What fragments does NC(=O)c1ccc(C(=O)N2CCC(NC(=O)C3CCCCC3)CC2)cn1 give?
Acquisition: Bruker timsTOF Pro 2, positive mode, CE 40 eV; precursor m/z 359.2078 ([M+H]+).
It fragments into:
strong (>30%): 127.0871 [C6H11N2O+] 232.1090 [C12H14N3O2+] 149.0350 [C7H5N2O2+] 83.0858 [C6H11+]
medium (5-30%): 204.1141 [C11H14N3O+] 237.1612 [C13H21N2O2+] 249.1352 [C12H17N4O2+] 187.0875 [C11H11N2O+] 189.1027 [C11H13N2O+] 178.0617 [C8H8N3O2+] 206.1296 [C11H16N3O+] 193.1707 [C12H21N2+] 106.0294 [C6H4NO+]
weak (<5%): 121.0400 [C6H5N2O+] 84.0810 [C5H10N+] 111.0808 [C7H11O+] 222.1248 [C11H16N3O2+] 159.0557 [C9H7N2O+] 81.0703 [C6H9+] 194.1545 [C12H20NO+]
